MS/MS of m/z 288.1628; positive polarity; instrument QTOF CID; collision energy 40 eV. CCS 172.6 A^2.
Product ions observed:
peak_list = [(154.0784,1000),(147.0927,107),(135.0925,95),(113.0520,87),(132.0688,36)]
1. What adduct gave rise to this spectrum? [M+H]+
2. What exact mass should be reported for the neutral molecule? 287.1546
3. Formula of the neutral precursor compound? C15H18FN5
4. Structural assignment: Cc1cc(C)nc(C2CN(c3nc(C)nc(C)c3F)C2)n1
